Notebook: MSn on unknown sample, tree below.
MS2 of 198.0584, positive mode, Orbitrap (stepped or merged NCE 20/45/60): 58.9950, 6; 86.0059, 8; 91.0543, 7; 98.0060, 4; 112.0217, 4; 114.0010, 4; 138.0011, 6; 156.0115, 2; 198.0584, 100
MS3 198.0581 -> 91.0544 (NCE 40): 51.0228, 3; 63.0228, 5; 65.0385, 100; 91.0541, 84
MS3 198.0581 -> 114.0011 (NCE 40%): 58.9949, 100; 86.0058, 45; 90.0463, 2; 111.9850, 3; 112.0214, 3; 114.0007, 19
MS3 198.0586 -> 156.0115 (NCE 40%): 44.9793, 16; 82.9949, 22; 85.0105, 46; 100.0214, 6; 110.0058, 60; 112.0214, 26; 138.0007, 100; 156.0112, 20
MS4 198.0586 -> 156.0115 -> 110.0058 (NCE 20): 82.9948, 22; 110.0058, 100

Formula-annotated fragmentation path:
C9H12NO2S+ -(C5H8O)-> C4H4NOS+
C9H12NO2S+ -(C3H6)-> C6H6NO2S+ -(CH2O2)-> C5H4NS+
adduct	[M+H]+
formula	C9H11NO2S
smiles	O=C(O)c1scnc1C1CCCC1
name	4-cyclopentyl-1,3-thiazole-5-carboxylic acid
